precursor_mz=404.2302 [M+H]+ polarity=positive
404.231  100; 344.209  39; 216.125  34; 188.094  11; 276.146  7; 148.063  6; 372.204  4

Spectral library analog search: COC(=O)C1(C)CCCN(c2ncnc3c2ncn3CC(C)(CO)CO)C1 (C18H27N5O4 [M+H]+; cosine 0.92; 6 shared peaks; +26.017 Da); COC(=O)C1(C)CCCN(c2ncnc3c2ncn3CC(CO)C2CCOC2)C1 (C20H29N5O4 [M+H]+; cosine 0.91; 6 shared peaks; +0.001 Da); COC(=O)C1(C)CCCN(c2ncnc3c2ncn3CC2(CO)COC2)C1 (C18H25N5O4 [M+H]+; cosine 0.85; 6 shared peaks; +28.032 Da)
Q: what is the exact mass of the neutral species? 403.2220
Formula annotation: C20H29N5O4
Tentative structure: COC(=O)C1(C)CCCN(c2ncnc3c2ncn3CC2(CO)CCOCC2)C1
Instrument: Bruker timsTOF Pro 2
Collision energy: 20/40/60 eV combined
CCS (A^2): 199.3
